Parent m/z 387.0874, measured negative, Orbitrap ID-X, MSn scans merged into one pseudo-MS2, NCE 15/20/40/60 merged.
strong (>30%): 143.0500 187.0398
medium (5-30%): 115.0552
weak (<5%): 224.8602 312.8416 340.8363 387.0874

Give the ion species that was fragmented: [M-H]-
MONOISOTOPIC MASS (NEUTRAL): 388.0947
Candidate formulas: C23H16O6 (0.0 ppm), C16H21F5OS2 (-1.9 ppm), C18H16F4O5 (+3.3 ppm); 88 CHNOPSFCl formulas within 5 ppm
Proposed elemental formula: C23H16O6
Neutral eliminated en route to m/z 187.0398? C12H8O3
Compound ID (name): Pamoic acid
Connectivity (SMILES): O=C(O)c1cc2ccccc2c(Cc2c(O)c(C(=O)O)cc3ccccc23)c1O
